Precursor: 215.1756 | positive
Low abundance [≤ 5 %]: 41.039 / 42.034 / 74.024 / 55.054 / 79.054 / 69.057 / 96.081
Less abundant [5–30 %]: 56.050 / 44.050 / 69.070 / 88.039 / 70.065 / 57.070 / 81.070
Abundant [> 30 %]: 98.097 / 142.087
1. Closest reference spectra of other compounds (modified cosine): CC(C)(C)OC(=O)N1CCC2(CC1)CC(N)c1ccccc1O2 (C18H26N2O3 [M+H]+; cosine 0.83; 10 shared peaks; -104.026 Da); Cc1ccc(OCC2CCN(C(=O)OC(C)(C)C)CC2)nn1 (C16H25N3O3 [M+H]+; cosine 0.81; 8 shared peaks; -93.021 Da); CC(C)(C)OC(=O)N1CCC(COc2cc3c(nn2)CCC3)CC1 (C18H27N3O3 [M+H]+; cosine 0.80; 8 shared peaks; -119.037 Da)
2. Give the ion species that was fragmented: [M+H]+
3. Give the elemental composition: C11H22N2O2
4. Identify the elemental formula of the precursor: C11H23N2O2+
5. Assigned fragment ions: 142.087 C7H12NO2+, 98.097 C6H12N+, 88.039 C3H6NO2+, 70.065 C4H8N+, 69.070 C5H9+, 57.070 C4H9+, 56.050 C3H6N+, 44.050 C2H6N+
6. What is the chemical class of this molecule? Organoheterocyclic compounds > Piperidines
7. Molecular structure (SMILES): CC(C)(C)OC(=O)N1CCC(CN)CC1
8. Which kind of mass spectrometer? Orbitrap ID-X
9. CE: 60% (normalized)
